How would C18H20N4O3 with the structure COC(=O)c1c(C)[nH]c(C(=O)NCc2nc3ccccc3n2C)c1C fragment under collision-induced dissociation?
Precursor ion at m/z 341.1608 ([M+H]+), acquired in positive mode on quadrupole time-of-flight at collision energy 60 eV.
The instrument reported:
+++ [over 30%]: 145.0769
++ [5 to 30%]: 92.0498	120.0449	148.0397	180.0668
+ [up to 5%]: 77.0389	79.0181	103.0420	104.0499	118.0656	128.0501	129.0453
